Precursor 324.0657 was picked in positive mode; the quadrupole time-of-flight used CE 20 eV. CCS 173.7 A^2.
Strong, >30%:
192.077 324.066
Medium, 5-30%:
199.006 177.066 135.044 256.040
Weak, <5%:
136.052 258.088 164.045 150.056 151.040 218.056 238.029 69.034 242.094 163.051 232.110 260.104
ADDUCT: [M+H]+
FORMULA: C13H13N3O5S
SMILES: O=S(=O)(Nc1noc(C2CC2)n1)c1ccc2c(c1)OCCO2
